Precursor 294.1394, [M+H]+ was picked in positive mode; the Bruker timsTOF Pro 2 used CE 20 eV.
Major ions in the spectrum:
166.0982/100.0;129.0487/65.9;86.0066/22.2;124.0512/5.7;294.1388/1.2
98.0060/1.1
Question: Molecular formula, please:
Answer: C13H19N5OS
Question: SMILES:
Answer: CC(C)c1nn(C)cc1NC(=O)N(C)Cc1nccs1
